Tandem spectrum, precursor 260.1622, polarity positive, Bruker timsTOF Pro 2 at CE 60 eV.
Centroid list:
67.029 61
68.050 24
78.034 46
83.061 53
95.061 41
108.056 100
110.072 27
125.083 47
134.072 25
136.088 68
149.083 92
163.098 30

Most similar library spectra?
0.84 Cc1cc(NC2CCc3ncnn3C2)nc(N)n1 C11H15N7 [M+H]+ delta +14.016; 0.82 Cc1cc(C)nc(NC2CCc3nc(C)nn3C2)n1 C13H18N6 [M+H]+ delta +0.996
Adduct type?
[M+H]+
Provide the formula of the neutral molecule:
C12H17N7
Interpreted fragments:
149.083 C7H9N4+; 136.088 C7H10N3+; 125.083 C5H9N4+; 108.056 C5H6N3+; 67.029 C3H3N2+
What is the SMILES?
c1(N)nc(C)cc(NC2CCc3nc(C)nn3C2)n1
